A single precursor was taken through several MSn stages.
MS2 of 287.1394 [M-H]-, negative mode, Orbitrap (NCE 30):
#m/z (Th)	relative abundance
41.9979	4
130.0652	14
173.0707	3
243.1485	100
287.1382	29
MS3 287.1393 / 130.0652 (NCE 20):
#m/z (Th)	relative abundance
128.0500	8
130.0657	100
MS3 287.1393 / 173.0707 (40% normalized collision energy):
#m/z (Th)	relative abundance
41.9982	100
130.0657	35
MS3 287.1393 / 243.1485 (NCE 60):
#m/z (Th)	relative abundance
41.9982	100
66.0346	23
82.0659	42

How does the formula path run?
C16H19N2O3-, minus C6H10O2 gives C10H9N2O-
C16H19N2O3-, minus CO2 gives C15H19N2O-
1. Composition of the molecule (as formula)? C16H20N2O3
2. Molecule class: Carboxylic acids and derivatives
3. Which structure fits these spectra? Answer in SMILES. CCC(C)C(NC(=O)c1ccc2c(ccn2C)c1)C(=O)O
